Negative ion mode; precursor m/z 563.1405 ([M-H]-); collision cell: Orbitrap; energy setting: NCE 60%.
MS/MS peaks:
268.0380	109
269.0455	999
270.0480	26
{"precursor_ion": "C26H27O14-", "formula": "C26H28O14", "groups": "phenol, alcohol, glycoside, benzene ring", "smiles": "c1(O)cc(OC2OC(CO)C(O)C(O)C2OC2OCC(O)(CO)C2O)cc2oc(-c3ccc(O)cc3)cc(=O)c12", "name": "apiin", "reported_from": "Petroselinum crispum, Linum salsoloides, Limonium axillare and 2 more"}
